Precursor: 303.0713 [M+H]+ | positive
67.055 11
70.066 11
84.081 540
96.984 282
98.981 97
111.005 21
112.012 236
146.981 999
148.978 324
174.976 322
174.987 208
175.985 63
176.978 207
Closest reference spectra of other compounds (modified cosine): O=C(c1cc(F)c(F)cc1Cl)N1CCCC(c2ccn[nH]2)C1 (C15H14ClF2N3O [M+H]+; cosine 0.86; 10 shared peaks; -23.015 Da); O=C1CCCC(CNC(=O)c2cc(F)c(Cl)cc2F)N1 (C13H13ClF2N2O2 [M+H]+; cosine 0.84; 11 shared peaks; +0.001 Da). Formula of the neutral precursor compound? C13H13ClF2N2O2. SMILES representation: O=C(NC1CCCCNC1=O)c1cc(F)c(F)cc1Cl. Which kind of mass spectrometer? Bruker timsTOF Pro 2. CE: 60 eV. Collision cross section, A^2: 161.3.
